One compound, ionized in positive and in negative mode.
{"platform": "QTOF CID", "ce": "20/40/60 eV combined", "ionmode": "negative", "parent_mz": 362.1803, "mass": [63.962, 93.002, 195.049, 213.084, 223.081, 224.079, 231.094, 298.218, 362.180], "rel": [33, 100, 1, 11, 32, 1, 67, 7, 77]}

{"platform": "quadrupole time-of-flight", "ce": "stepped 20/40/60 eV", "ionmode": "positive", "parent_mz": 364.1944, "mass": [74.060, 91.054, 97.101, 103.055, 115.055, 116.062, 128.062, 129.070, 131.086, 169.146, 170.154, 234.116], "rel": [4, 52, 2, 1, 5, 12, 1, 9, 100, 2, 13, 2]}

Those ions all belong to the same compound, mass 363.1876 from 362.1803 as [M-H]-, 363.1871 from 364.1944 as [M+H]+.
FORMULA: C20H29NO3S
FRAGMENTS: from the [M+H]+ precursor, 170.154 C10H20NO+, 131.086 C10H11+, 129.070 C10H9+, 116.062 C9H8+, 91.054 C7H7+
SMILES: C1CC1c1ccccc1CS(=O)(=O)C(C)C(=O)NC1CCCCC1C
